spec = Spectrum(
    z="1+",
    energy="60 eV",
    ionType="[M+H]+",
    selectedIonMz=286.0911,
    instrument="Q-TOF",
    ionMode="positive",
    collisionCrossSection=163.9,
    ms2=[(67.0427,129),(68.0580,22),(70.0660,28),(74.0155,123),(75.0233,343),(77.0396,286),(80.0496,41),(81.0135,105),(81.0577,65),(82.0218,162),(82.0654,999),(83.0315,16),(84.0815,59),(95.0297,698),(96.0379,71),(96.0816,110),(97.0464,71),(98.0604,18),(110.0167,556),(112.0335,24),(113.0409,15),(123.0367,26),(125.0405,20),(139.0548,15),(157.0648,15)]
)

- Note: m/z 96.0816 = C6H10N+
- What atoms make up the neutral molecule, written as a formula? C13H16FNO3S
- Candidate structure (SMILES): C#CC(C)(C)N(C)S(=O)(=O)c1ccc(F)c(OC)c1
